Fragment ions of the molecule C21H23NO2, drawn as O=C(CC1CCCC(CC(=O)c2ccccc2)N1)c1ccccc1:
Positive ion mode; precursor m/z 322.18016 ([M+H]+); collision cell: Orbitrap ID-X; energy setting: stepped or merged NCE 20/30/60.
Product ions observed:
80.04905 2 C5H6N+
82.06474 100 C5H8N+
181.06456 3
202.12263 88 C13H16NO+
322.18040 12 C21H24NO2+
